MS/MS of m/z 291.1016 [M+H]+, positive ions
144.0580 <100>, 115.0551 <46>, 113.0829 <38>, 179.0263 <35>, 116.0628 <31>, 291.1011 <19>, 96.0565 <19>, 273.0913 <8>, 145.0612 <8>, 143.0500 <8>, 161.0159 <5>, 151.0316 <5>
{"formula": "C14H15ClN4O", "neutral_losses": "H2O (water) to 273.0913", "smiles": "Cc1nc(CNC(=O)C2CC2c2ccc(Cl)cc2)n[nH]1", "instrument": "Bruker timsTOF Pro 2", "collision_energy": "stepped 20/40/60 eV"}
